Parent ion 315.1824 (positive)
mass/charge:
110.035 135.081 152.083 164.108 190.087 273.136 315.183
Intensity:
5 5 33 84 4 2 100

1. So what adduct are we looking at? [M+H]+
2. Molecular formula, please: C17H22N4O2
3. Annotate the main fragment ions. 190.087 C11H12NO2+, 164.108 C10H14NO+, 152.083 C7H10N3O+, 135.081 C9H11O+, 110.035 C4H4N3O+
4. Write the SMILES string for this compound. COc1cccc2c1CCN(C(=O)Nc1ccn(C(C)C)n1)C2
5. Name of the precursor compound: 5-methoxy-N-[1-(propan-2-yl)-1H-pyrazol-3-yl]-1,2,3,4-tetrahydroisoquinoline-2-carboxamide
6. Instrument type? Bruker timsTOF Pro 2
7. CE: 20 eV
8. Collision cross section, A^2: 181.0
